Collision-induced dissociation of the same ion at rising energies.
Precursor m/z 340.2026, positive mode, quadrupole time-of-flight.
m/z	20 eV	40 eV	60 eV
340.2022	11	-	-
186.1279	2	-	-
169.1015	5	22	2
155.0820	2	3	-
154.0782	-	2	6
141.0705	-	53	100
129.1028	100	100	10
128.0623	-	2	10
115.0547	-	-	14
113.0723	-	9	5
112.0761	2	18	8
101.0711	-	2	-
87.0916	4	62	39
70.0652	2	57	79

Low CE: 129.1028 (C6H13N2O+) most intense. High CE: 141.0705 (C11H9+) most intense.
adduct	[M+H]+
formula	C20H25N3O2
smiles	CC(=O)N1CCC(NC(=O)NC(C)Cc2ccc3ccccc3c2)C1
